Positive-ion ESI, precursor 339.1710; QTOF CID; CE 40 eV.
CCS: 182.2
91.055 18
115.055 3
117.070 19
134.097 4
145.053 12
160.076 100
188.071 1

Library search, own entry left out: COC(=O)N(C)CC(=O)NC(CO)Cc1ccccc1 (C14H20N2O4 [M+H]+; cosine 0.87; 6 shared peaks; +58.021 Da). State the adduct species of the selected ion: [M+H]+. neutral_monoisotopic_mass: 338.1630. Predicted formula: C20H22N2O3. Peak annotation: 160.076 C10H10NO+; 145.053 C9H7NO+; 134.097 C9H12N+; 117.070 C9H9+; 115.055 C9H7+; 91.055 C7H7+. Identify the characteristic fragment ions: 91.055 = benzyl/tropylium. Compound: N-(2-hydroxy-3-phenylpropyl)-2-(5-methoxy-1H-indol-3-yl)acetamide. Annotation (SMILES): COc1ccc2[nH]cc(CC(=O)NCC(O)Cc3ccccc3)c2c1.
